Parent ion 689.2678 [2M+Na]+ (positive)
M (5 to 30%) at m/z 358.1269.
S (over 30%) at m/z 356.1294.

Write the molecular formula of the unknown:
C18H23NO3S
Which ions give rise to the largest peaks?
356.1294 C18H23NNaO3S+
Total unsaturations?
8
Instrument:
Bruker timsTOF Pro 2
CE:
20 eV
CCS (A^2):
243.0
